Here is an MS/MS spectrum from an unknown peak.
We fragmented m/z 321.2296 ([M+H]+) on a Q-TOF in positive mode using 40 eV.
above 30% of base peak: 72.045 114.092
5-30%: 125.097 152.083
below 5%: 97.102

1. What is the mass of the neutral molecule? 320.2212
2. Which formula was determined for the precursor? C17H29N4O2+
3. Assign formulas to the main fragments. 152.083 C7H10N3O+, 114.092 C6H12NO+, 72.045 C3H6NO+
4. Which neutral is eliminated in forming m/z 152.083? C10H19NO
5. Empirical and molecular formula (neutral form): C17H28N4O2
6. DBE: 6
7. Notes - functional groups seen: amide, pyrazole
8. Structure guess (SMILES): CN(C)C(=O)CCCn1ccc(NC(=O)C2C(C)(C)C2(C)C)n1
